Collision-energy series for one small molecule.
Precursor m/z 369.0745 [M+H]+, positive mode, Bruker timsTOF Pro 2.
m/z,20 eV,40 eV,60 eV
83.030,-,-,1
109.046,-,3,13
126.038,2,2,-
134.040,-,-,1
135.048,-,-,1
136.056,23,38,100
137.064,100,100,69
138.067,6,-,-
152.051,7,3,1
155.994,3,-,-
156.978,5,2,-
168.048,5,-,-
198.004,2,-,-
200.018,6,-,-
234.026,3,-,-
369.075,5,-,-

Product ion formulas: 136.056 C8H7FN+, 109.046 C7H6F+. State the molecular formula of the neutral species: C16H17FN2O3S2. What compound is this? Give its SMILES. CC(=O)NCCc1ccc(S(=O)(=O)N2CCc3cc(F)ccc32)s1.
